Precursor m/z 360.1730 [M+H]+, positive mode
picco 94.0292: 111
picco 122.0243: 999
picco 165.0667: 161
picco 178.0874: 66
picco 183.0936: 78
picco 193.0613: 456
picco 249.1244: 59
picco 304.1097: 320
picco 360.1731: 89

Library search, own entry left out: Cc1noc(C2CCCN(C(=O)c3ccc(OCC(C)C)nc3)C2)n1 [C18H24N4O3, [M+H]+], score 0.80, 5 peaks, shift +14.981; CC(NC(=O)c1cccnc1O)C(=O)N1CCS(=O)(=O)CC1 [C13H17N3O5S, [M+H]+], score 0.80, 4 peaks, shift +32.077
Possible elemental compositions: C11H24ClF2N7O2 (+2.6 ppm), C19H22FN3O3 (+3.4 ppm), C15H28ClF2NO4 (-4.9 ppm), C11H26FN5O5S (+5.2 ppm), C10H26ClN7O5 (-7.4 ppm); 66 CHNOPSFCl formulas within 10 ppm
What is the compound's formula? C19H22FN3O3
What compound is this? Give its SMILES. CC(C)COc1ccc(C(=O)N(C)CC(=O)Nc2ccc(F)cc2)cn1
Instrument: Bruker timsTOF Pro 2
CE: 20/40/60 eV combined
CCS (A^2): 197.8
